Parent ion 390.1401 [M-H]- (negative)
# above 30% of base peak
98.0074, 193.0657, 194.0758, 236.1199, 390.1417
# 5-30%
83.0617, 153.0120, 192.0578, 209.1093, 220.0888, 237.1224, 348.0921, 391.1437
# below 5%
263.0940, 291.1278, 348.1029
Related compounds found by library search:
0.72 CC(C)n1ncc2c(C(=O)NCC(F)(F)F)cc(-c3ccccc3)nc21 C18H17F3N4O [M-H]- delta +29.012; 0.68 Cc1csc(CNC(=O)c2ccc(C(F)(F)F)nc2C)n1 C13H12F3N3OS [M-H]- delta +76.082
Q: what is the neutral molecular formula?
C21H21N5OS
Suggested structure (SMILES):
Cc1csc(CNC(=O)c2cc(-c3ccccc3)nc3c2cnn3C(C)C)n1
Which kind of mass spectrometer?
Bruker timsTOF Pro 2
Which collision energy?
40 eV
Collision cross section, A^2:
206.3
